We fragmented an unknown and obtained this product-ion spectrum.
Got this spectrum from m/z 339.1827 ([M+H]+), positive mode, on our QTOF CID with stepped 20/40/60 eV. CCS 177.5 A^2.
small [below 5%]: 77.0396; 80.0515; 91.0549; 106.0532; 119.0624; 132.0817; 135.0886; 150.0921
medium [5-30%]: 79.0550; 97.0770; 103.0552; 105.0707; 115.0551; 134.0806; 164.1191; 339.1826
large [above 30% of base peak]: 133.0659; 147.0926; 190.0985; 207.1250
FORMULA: C19H22N4O2
SMILES: c1(CCNC(=O)NC2c3ccccc3CC2O)cnc(C2CC2)nc1
